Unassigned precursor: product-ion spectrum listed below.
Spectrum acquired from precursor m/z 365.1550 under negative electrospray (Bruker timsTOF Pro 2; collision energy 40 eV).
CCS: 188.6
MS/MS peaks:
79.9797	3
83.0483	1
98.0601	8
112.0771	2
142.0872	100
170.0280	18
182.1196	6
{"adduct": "[M-H]-", "formula": "C18H26N2O4S", "smiles": "Cc1ccc(S(=O)(=O)NCCC(=O)N(CC2CCOC2)C2CC2)cc1", "name": "N-cyclopropyl-3-(4-methylbenzenesulfonamido)-N-[(oxolan-3-yl)methyl]propanamide"}
